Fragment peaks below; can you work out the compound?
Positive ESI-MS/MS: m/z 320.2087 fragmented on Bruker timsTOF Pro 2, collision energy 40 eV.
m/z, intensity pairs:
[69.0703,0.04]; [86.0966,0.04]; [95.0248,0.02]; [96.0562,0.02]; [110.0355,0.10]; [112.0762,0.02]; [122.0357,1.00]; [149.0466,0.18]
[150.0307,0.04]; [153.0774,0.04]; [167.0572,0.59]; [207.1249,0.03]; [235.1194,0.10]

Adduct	[M+H]+
Formula	C16H25N5O2
Smiles	CN(C(=O)Nc1cnn(CC(=O)NC2CCCC2)c1)C1CCC1
Name	2-(4-{[cyclobutyl(methyl)carbamoyl]amino}-1H-pyrazol-1-yl)-N-cyclopentylacetamide
